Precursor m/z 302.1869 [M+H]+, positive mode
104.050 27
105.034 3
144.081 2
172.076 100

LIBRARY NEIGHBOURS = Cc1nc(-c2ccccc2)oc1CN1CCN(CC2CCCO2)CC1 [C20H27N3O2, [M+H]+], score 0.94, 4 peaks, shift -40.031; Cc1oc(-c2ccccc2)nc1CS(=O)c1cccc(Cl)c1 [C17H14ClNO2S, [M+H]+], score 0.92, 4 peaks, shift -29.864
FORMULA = C17H23N3O2
FRAGMENTS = 172.076 C11H10NO+
SMILES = Cc1nc(-c2ccccc2)oc1CN1CCC(O)(CN)CC1
INSTRUMENT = Bruker timsTOF Pro 2
COLLISION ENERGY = 40 eV
CCS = 177.9
